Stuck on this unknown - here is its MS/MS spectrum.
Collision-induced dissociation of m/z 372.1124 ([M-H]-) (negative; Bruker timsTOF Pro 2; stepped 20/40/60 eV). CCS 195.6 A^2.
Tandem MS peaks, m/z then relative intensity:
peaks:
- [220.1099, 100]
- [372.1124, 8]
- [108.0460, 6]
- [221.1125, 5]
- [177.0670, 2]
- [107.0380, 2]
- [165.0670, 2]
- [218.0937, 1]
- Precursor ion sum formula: C19H19ClN3O3-
- Which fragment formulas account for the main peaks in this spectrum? 220.1099 C11H14N3O2-; 108.0460 C6H6NO-
- From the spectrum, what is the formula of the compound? C19H20ClN3O3
- Molecular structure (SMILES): c1(C(=O)N2CCN(C(=O)Cc3cccc(Cl)c3)CC2)c[nH]c(C)cc1=O
- Which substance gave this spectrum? 5-{4-[2-(3-chlorophenyl)acetyl]piperazine-1-carbonyl}-2-methyl-1,4-dihydropyridin-4-one
